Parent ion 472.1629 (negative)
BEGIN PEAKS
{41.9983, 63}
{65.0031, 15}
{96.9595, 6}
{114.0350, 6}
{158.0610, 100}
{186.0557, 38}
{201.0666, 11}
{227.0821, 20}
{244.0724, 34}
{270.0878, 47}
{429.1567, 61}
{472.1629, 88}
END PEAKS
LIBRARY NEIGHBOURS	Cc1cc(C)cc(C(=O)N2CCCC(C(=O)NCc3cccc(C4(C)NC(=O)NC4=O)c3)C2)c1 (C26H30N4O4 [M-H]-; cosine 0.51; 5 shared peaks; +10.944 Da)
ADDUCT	[M-H]-
FORMULA	C25H23N5O5
FRAGMENTS	429.1567 C24H21N4O4-, 158.0610 C10H8NO-, 41.9983 CNO-
DIAGNOSTIC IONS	41.9983 = cyanate
SMILES	Cc1cc(-c2cc(C(=O)NCc3cccc(C4(C)NC(=O)NC4=O)c3)c3c(C)noc3n2)c(C)o1
INSTRUMENT	Orbitrap ID-X, MSn scans merged into one pseudo-MS2
COLLISION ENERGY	NCE 20/30/40/60 merged
